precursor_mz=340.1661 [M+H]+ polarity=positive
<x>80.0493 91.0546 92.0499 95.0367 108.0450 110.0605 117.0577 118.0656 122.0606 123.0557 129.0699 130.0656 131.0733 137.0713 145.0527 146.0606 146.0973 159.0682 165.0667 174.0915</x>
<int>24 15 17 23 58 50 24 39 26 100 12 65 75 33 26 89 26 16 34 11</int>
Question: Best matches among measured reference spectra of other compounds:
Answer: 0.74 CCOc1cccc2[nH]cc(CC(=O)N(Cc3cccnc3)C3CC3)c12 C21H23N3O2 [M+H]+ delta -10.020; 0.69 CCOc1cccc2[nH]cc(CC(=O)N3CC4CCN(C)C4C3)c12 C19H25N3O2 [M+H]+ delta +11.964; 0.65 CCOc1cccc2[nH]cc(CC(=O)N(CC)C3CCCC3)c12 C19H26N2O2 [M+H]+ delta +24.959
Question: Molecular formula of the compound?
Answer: C19H21N3O3
Question: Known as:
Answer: 2-(4-ethoxy-1H-indol-3-yl)-N-[(3-methoxypyridin-4-yl)methyl]acetamide
Question: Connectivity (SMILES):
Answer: CCOc1cccc2[nH]cc(CC(=O)NCc3ccncc3OC)c12
Question: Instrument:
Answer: Bruker timsTOF Pro 2
Question: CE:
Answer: 60 eV
Question: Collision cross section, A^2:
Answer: 177.1
